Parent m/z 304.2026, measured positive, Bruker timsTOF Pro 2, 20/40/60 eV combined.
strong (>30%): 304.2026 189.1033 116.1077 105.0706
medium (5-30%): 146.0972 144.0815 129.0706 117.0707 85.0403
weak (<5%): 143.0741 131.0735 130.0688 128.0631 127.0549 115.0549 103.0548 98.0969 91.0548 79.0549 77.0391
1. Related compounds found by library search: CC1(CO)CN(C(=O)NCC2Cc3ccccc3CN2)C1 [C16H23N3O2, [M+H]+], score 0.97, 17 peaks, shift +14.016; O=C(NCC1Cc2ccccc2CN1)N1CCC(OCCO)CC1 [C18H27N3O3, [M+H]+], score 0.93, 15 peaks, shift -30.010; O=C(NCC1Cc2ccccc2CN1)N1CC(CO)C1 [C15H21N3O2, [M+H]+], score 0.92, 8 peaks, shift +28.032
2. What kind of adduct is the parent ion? [M+H]+
3. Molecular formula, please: C17H25N3O2
4. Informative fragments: 91.0548 = benzyl/tropylium
5. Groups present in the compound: alcohol; secondary amine; urea; benzene ring
6. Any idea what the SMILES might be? CC(C)(O)C1CN(C(=O)NCC2Cc3ccccc3CN2)C1
